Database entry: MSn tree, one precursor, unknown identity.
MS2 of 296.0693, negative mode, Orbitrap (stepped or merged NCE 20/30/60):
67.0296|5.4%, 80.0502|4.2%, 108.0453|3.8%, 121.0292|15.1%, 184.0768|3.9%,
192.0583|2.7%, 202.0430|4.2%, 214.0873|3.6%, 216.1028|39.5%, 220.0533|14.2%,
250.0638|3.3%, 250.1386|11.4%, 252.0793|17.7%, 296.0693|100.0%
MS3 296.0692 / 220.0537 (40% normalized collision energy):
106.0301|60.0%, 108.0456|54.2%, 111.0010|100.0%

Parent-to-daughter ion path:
C14H15ClNO4-, minus C2H4O3 gives C12H11ClNO-
What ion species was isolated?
[M-H]-
Deduce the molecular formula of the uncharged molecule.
C14H16ClNO4
Resolved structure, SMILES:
C1CC(OC)CCN1C(=O)c1ccc(C(=O)O)cc1Cl
